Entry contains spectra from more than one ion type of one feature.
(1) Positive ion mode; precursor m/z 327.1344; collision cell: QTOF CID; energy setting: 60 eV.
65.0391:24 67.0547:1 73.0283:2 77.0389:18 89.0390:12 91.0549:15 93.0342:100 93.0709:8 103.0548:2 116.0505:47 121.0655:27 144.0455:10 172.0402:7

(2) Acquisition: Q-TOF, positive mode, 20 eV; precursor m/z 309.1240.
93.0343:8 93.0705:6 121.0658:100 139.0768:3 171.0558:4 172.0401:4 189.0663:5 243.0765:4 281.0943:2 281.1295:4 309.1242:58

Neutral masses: 326.1271 from 327.1344 as [M+H]+, 326.1273 from 309.1240 as [M+H-H2O]+.
Best-fit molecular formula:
C18H18N2O4
Top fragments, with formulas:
from the [M+H-H2O]+ precursor, 243.0765 C13H11N2O3+; 189.0663 C10H9N2O2+; 121.0658 C8H9O+; 93.0705 C7H9+; 93.0343 C6H5O+
In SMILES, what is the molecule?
O=C(NC1C2CCC(C2)C1C(=O)O)c1coc(-c2ccccc2)n1
